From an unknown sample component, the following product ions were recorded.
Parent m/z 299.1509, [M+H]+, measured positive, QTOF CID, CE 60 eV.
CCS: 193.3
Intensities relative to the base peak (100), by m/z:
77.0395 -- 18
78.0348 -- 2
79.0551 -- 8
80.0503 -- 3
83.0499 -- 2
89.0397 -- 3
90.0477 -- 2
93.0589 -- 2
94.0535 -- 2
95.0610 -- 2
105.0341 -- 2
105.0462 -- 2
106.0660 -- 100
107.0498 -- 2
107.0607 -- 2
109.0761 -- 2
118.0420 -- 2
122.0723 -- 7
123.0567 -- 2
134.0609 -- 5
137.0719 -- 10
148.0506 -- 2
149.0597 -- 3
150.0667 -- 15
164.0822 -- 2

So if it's [M+H]+, the molecule itself is 299.1509 - 1.0073 = 298.1436 Da.
Mass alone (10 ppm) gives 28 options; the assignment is C16H18N4O2, error +2.2 ppm, RDBE 10.
Product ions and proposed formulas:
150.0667 C7H8N3O+, loss of C9H11NO
137.0719 C7H9N2O+, loss of C9H10N2O
106.0660 C7H8N+, loss of C9H11N3O2
79.0551 C6H7+, loss of C10H12N4O2
77.0395 C6H5+, loss of C10H14N4O2; phenyl
Putative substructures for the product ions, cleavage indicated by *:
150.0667 *Oc1cc2c(nn1)CCN(*)C2
79.0551 *c1ccc(*)cc1
77.0395 *c1ccc(*)cc1
Structure: C(N)(=O)c1ccc(CN2CCc3nnc(OC)cc3C2)cc1 (C16H18N4O2).
